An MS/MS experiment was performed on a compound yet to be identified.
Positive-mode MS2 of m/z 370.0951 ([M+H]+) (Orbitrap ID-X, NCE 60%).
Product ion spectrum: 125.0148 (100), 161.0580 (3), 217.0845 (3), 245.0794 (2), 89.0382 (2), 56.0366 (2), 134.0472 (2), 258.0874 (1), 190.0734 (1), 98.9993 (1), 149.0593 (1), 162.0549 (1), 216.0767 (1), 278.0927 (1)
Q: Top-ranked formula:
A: C19H16ClN3O3
Q: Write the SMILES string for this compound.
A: O=c1c(NCc2ccccc2Cl)nccn1-c1ccc2c(c1)OCCO2
